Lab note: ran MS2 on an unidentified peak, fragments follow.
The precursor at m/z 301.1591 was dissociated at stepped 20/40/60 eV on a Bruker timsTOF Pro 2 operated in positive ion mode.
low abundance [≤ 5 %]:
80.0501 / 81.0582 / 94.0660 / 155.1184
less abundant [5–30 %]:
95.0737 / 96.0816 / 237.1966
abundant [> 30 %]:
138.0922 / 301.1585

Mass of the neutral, [M+H]+ basis: 301.1591 - 1.0073 = 300.1518 Da
There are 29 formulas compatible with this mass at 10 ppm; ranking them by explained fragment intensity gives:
C14H24N2O3S +3.5 ppm, 100%
C12H18F2N6O +2.7 ppm, 94%
C15H17FN6 +6.5 ppm, 94%
C11H20N6O4 -9.3 ppm, 94%
Scoring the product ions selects C14H24N2O3S (mass error +3.5 ppm, RDBE 4).
How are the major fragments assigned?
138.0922 C8H12NO+, loss of C6H13NO2S
96.0816 C6H10N+, loss of C8H15NO3S
95.0737 C6H9N+, loss of C8H16NO3S
81.0582 C5H7N+, loss of C9H18NO3S
80.0501 C5H6N+, loss of C9H19NO3S
Pretty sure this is N-[1-(3,5-dimethyl-1,2-oxazol-4-yl)propan-2-yl]-1-(propan-2-yl)cyclopropane-1-sulfonamide, C14H24N2O3S, SMILES Cc1noc(C)c1CC(C)NS(=O)(=O)C1(C(C)C)CC1.
